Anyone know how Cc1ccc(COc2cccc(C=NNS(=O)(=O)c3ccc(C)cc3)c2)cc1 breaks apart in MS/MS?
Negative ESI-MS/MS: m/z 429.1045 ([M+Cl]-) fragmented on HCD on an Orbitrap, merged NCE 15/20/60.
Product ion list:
63.962 / 15 = O2S-
91.055 / 8 = C7H7-
155.016 / 100
